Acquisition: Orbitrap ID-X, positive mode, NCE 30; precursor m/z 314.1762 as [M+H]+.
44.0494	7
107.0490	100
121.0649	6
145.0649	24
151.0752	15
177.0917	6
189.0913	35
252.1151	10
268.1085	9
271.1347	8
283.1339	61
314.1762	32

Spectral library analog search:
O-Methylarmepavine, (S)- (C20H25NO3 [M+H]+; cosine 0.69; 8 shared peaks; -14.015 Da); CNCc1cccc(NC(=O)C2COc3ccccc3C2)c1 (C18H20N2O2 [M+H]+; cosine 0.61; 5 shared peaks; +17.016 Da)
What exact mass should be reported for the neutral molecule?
313.1678
Candidate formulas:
C12H23N7OS (+1.4 ppm), C19H23NO3 (+3.6 ppm), C10H28N5O2PS (-3.9 ppm), C11H28ClN5OS (-4.4 ppm); 15 CHNOPSFCl formulas within 5 ppm
So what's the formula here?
C19H23NO3
Interpreted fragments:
283.1339 C18H19O3+; 268.1085 C17H16O3+; 252.1151 C17H16O2+; 189.0913 C12H13O2+; 151.0752 C9H11O2+; 145.0649 C10H9O+; 107.0490 C7H7O+; 44.0494 C2H6N+
Name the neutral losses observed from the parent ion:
CH5N (methylamine) to 283.1339
Proper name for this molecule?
Armepavine
Candidate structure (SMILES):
COc1cc2c(cc1OC)C(Cc1ccc(O)cc1)N(C)CC2
Which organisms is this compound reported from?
Nelumbo nucifera, Berberis integerrima, among others
